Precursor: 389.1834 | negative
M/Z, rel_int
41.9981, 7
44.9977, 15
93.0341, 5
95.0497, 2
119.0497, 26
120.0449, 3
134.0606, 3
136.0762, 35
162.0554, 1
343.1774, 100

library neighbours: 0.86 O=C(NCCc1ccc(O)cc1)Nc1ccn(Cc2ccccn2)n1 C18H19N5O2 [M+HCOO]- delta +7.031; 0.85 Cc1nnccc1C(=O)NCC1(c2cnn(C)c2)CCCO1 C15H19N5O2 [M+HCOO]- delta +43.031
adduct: [M+HCOO]-
formula: C18H24N4O3
fragments: 343.1774 C18H23N4O3-, 136.0762 C8H10NO-, 119.0497 C8H7O-, 93.0341 C6H5O-, 41.9981 CNO-
diagnostic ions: 41.9981 = cyanate
smiles: Cc1c(C2OCCC2NC(=O)NC(C)c2cccc(O)c2)cnn1C
instrument: Orbitrap ID-X
collision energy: stepped or merged NCE 15/20/60
